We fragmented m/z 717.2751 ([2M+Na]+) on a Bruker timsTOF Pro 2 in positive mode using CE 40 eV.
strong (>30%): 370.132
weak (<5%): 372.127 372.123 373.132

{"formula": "C16H21N5O2S"}
